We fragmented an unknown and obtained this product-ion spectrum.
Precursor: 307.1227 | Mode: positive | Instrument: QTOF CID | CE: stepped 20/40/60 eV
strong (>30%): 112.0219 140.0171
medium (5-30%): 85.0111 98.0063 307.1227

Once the [M+H]+ adduct is accounted for, M = 307.1227 - 1.0073 = 306.1154 Da.
Of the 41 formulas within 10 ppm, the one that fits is C14H18N4O2S (+1.2 ppm, RDBE 8).
Can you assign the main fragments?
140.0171 C6H6NOS+, loss of C8H13N3O
112.0219 C5H6NS+, loss of C9H13N3O2
98.0063 C4H4NS+, loss of C10H15N3O2
Matched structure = 1-[2-(5-ethyl-1,2,4-oxadiazol-3-yl)pyrrolidin-1-yl]-3-(1,3-thiazol-4-yl)propan-1-one, C14H18N4O2S, CCc1nc(C2CCCN2C(=O)CCc2cscn2)no1
